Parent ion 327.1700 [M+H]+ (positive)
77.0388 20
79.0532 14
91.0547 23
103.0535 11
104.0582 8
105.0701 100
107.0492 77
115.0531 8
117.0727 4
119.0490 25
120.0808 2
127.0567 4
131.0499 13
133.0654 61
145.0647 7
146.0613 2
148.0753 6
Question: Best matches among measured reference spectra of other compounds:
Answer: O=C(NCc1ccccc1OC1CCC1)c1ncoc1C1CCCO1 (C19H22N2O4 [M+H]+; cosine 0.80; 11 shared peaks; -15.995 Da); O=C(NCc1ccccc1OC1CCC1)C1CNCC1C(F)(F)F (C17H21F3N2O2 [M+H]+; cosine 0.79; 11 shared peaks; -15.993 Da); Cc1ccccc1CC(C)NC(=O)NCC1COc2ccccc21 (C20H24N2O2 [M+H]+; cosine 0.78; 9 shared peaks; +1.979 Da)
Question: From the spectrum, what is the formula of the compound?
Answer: C19H22N2O3
Question: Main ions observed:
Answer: 133.0654 C9H9O+, 107.0492 C7H7O+, 105.0701 C8H9+
Question: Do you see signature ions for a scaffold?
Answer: 91.0547 = benzyl/tropylium; 77.0388 = phenyl
Question: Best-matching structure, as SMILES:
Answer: CNC(=O)c1cccc(CNC2c3ccccc3OCC2CO)c1
Question: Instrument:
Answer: Bruker timsTOF Pro 2
Question: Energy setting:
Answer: 60 eV
Question: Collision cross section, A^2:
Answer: 174.3
